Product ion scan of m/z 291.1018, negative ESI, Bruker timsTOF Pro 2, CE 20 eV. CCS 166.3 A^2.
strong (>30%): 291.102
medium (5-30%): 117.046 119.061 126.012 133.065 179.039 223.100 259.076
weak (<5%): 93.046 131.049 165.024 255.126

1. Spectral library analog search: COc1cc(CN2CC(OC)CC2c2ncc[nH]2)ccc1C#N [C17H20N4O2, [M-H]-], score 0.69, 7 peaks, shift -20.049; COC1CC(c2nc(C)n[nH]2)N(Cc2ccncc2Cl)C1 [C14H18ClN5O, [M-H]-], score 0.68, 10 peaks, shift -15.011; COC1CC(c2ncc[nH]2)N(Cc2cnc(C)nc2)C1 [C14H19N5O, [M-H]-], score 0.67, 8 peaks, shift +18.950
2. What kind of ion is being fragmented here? [M-H]-
3. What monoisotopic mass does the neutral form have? 292.1091
4. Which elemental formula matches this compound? C14H17ClN4O
5. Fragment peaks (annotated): 259.076 C13H12ClN4-, 223.100 C13H11N4-, 179.039 C9H8ClN2-, 126.012 C6H5ClN-, 119.061 C7H7N2-, 117.046 C7H5N2-
6. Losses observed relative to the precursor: CH4O (methanol) to 259.076
7. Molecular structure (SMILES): COC1CC(c2ncc[nH]2)N(Cc2ccncc2Cl)C1
